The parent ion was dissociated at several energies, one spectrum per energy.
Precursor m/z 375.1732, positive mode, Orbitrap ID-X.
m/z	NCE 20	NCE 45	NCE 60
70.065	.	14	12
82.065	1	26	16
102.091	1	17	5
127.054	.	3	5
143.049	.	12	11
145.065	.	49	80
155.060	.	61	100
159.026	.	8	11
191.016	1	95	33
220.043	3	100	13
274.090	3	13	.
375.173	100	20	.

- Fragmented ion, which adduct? [M+H]+
- Molecular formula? C20H26N2O3S
- Resolved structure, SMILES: COC1CCN(C2CCN(S(=O)(=O)c3cccc4ccccc34)CC2)C1
